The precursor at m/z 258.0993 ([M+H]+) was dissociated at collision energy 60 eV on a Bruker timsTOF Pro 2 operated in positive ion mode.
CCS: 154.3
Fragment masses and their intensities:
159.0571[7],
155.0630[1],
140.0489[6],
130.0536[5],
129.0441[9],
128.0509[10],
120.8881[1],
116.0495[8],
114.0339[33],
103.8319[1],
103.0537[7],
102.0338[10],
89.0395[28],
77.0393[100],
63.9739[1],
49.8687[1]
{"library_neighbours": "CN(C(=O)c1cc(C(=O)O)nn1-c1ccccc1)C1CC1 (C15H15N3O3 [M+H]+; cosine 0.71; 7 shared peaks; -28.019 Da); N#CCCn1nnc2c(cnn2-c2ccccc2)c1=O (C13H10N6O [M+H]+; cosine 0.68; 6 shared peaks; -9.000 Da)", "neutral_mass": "257.0913", "formula": "C12H11N5O2", "diagnostic_ions": "77.0393 = phenyl", "rdbe": "10", "smiles": "n1nc2c(cnn2-c2ccccc2)c(=O)n1CCO"}
